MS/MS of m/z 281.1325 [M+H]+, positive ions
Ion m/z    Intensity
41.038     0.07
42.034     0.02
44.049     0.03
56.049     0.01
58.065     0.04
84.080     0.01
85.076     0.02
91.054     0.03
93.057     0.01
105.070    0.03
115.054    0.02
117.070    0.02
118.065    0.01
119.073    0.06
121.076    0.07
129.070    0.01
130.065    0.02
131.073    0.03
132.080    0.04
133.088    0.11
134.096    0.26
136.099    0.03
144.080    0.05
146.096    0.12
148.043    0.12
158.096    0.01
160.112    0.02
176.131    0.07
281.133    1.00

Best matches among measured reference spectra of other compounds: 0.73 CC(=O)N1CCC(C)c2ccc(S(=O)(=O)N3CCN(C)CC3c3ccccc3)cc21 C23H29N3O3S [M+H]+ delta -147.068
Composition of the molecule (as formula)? C14H20N2O2S
What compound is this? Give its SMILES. N1(S(=O)(=O)C2CC2)CCN(C)CC1c1ccccc1
Instrument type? Orbitrap ID-X
Collision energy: stepped or merged NCE 20/45/60
